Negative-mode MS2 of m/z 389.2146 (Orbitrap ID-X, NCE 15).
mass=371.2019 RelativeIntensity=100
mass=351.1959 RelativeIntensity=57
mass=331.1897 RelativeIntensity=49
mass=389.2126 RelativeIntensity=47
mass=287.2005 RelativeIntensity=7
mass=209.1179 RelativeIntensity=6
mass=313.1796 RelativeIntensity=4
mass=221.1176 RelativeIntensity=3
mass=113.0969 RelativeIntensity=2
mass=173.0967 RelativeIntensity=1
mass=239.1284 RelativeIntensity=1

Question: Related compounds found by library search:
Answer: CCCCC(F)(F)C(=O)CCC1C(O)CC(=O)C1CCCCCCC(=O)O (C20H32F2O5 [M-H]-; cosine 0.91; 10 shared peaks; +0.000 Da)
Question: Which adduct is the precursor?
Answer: [M-H]-
Question: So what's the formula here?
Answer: C20H32F2O5
Question: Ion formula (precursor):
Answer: C20H31F2O5-
Question: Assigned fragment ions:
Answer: 313.1796 C20H25O3-; 221.1176 C13H17O3-; 209.1179 C12H17O3-
Question: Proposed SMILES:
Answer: CCCCC(F)(F)C1(O)CCC2C(CC(=O)C2CCCCCCC(=O)O)O1
Question: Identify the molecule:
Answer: Lubiprostone
